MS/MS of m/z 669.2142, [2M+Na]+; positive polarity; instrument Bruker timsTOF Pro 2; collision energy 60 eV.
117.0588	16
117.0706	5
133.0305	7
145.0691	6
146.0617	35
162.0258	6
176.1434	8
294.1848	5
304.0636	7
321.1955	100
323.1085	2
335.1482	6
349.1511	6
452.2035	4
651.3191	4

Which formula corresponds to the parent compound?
C17H16F3NO2
functional_groups:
amide, benzene ring, trifluoromethyl
Proposed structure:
CCOc1ccccc1C(=O)NCc1ccc(C(F)(F)F)cc1
